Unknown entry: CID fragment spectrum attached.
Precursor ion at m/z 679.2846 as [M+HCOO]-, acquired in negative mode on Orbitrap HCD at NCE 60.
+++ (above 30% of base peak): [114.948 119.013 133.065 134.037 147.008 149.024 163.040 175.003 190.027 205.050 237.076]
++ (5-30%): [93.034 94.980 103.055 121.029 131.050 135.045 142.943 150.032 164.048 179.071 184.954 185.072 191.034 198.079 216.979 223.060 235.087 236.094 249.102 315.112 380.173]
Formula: C35H42N2O9
Class: Alkaloids and derivatives / Yohimbine alkaloids
Np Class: Alkaloids > Tryptophan alkaloids
Name: rescinnamine
Smiles: COC(=O)C1C2CC3c4[nH]c5cc(OC)ccc5c4CCN3CC2CC(OC(=O)C=Cc2cc(OC)c(OC)c(OC)c2)C1OC
